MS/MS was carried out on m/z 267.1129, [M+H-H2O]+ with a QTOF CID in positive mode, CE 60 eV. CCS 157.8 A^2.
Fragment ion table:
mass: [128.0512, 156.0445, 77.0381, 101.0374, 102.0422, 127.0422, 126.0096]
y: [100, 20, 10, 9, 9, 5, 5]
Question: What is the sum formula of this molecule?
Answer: C16H16N2O3
Question: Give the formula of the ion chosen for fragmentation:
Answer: C16H15N2O2+
Question: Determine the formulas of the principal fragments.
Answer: 156.0445 C10H6NO+; 128.0512 C9H6N+; 127.0422 C9H5N+; 77.0381 C6H5+
Question: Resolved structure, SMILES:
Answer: O=C(NC1(C(=O)O)CCCC1)c1cccc2cccnc12
